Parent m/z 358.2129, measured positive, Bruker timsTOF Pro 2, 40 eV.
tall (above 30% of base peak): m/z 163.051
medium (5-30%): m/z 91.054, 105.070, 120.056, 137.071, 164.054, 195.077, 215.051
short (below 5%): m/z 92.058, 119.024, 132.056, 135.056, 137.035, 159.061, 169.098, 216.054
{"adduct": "[M+H]+", "neutral_mass": "357.2052", "formula": "C20H27N3O3", "fragments": "163.051 C8H7N2O2+, 137.071 C7H9N2O+, 91.054 C7H7+", "diagnostic_ions": "91.054 = benzyl/tropylium", "smiles": "c1cccc(C(CC(C)C)NC(=O)Nc2ccc(=O)n(CCOC)c2)c1"}
